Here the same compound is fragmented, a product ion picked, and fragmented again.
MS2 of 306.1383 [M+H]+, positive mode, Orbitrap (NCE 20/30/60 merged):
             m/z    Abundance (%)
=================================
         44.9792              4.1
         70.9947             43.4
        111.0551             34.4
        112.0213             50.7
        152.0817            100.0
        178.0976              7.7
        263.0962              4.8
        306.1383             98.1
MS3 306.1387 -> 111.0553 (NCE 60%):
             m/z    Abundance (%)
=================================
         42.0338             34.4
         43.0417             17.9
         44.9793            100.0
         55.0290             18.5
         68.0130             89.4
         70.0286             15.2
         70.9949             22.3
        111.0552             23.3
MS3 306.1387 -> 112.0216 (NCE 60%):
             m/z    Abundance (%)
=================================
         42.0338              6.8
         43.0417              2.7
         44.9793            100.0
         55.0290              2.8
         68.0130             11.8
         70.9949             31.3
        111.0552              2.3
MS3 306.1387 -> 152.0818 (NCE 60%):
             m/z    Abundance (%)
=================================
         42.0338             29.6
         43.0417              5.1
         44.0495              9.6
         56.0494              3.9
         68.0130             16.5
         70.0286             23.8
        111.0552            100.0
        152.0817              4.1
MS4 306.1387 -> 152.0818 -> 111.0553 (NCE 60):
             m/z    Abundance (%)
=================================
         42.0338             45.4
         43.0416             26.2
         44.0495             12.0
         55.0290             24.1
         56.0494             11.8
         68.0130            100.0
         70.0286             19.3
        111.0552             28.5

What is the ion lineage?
C14H20N5OS+ -(C9H13N3S)-> C5H7N2O+
C14H20N5OS+ -(C9H14N4O)-> C5H6NS+
C14H20N5OS+ -(C7H10N2S)-> C7H10N3O+ -(C2H3N)-> C5H7N2O+
Formula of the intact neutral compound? C14H19N5OS. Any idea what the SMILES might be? COc1cc(N2CCN(Cc3csc(C)n3)CC2)ncn1.
